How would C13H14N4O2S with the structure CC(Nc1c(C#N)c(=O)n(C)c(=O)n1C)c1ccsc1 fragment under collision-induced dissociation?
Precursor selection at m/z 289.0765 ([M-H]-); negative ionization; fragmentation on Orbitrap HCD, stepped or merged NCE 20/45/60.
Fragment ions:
41.9981:3 64.0062:30 65.0140:4 79.0297:6 150.0303:5 175.0332:9 179.0571:5 205.0729:3 232.0181:3 259.0293:20 274.0532:5 289.0766:100
